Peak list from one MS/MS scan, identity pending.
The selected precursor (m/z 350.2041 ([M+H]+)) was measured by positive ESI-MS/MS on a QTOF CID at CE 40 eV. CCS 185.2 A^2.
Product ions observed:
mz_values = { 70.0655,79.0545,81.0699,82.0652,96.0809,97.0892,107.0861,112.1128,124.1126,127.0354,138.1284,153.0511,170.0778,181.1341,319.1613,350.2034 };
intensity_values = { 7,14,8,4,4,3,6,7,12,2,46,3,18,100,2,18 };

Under [M+H]+, neutral M equals 350.2041 - 1.0073 = 349.1968 Da.
Elemental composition C19H25F2N3O (+0.7 ppm, RDBE 8), picked from 28 formulas within 10 ppm.
Fragment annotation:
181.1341 C10H17N2O+, loss of C9H9F2N
170.0778 C9H10F2N+, loss of C10H16N2O
138.1284 C9H16N+, loss of C10H10F2N2O
124.1126 C8H14N+, loss of C11H12F2N2O
79.0545 C6H7+, loss of C13H19F2N3O
Fragment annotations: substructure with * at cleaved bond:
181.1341 *C(=O)NC1CC2CCCC(C1)N2C
170.0778 *NC1CC1c1cccc(F)c1F
138.1284 *C1CC2CCCC(C1)N2C
Identified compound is 3-[2-(2,3-difluorophenyl)cyclopropyl]-1-{9-methyl-9-azabicyclo[3.3.1]nonan-3-yl}urea; C19H25F2N3O; CN1C2CCCC1CC(NC(=O)NC1CC1c1cccc(F)c1F)C2
